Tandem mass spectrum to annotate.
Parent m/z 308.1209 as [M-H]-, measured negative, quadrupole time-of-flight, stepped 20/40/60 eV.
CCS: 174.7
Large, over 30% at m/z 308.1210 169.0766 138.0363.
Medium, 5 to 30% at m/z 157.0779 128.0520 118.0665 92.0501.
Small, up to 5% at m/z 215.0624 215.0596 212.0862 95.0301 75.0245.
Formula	C18H16FN3O
Groups	amide; benzene ring; pyrazole; aryl fluoride
Smiles	O=C(NCCc1cnn(-c2ccccc2)c1)c1cccc(F)c1
